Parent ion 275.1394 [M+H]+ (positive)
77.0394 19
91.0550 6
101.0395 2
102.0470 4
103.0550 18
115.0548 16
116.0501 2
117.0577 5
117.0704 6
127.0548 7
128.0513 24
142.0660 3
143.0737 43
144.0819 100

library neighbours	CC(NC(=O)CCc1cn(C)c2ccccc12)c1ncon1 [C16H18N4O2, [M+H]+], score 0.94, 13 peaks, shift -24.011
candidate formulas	C15H18N2O3 (+1.4 ppm), C11H22F3O2P (+4.3 ppm), C15H21ClF2 (+7.8 ppm); 18 CHNOPSFCl formulas within 10 ppm
formula	C15H18N2O3
precursor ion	C15H19N2O3+
diagnostic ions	77.0394 = phenyl
smiles	Cn1cc(CCC(=O)NCCC(=O)O)c2ccccc21
instrument	Bruker timsTOF Pro 2
collision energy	60 eV
ccs	159.9
